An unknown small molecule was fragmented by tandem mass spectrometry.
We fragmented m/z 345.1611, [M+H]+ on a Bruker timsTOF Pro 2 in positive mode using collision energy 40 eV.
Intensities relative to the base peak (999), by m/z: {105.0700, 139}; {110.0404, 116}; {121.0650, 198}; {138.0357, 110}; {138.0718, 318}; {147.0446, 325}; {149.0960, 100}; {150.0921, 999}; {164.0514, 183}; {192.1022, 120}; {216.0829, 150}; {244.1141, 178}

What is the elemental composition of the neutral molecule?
C19H21FN2O3
Q: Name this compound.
3-acetamido-3-(2-ethoxyphenyl)-N-(2-fluorophenyl)propanamide
Proposed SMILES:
CCOc1ccccc1C(CC(=O)Nc1ccccc1F)NC(C)=O
